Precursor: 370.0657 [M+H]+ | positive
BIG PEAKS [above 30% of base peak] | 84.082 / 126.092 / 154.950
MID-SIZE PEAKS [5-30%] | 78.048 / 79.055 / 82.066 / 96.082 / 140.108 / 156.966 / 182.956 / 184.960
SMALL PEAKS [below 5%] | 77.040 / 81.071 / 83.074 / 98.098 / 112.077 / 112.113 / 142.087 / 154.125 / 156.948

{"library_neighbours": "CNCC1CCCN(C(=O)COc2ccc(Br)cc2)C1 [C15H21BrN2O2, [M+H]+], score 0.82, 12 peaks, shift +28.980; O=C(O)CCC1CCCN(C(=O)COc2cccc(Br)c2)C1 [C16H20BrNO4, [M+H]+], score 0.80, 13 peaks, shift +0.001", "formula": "C16H20BrNO4", "fragments": "154.950 C6H4Br+, 126.092 C7H12NO+, 96.082 C6H10N+, 84.082 C5H10N+, 78.048 C6H6+", "diagnostic_ions": "84.082 = tetrahydropyridinium (piperidine type), 77.040 = phenyl", "smiles": "O=C(O)CCC1CCCN(C(=O)COc2ccc(Br)cc2)C1", "instrument": "Bruker timsTOF Pro 2", "collision_energy": "60 eV", "ccs": "180.4"}
